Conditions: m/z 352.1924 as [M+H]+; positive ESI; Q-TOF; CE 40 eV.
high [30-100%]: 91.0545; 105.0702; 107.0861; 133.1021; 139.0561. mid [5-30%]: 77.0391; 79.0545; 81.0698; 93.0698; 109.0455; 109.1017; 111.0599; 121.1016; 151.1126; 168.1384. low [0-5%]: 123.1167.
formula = C19H26FNO4
fragments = 168.1384 C10H18NO+, 139.0561 C8H8FO+, 121.1016 C9H13+, 107.0861 C8H11+, 105.0702 C8H9+, 93.0698 C7H9+, 91.0545 C7H7+, 79.0545 C6H7+
diagnostic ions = 77.0391 = phenyl
smiles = CC(Oc1cccc(F)c1)C(=O)NCC1CCC2(CCOCC2)C1O
